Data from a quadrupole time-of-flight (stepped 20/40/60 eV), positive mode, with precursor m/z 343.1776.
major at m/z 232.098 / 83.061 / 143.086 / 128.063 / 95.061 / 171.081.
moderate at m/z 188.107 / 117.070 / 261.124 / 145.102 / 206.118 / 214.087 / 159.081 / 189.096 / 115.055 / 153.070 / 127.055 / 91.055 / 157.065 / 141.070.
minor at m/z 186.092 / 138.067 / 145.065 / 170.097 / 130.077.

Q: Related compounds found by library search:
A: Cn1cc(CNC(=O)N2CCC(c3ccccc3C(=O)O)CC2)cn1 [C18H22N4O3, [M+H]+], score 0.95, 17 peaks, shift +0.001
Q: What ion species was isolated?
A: [M+H]+
Q: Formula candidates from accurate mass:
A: C12H28Cl2N6O (+0.5 ppm), C16H27N2O4P (-1.5 ppm), C18H22N4O3 (+3.3 ppm), C17H27ClF4 (-10.0 ppm); 47 CHNOPSFCl formulas within 10 ppm
Q: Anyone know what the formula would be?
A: C18H22N4O3
Q: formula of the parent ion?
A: C18H23N4O3+
Q: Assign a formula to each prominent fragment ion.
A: 232.098 C13H14NO3+; 188.107 C12H14NO+; 171.081 C12H11O+; 143.086 C11H11+; 128.063 C10H8+; 117.070 C9H9+; 95.061 C5H7N2+; 83.061 C4H7N2+
Q: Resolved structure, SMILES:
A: Cc1n[nH]cc1CNC(=O)N1CCC(c2ccccc2C(=O)O)CC1
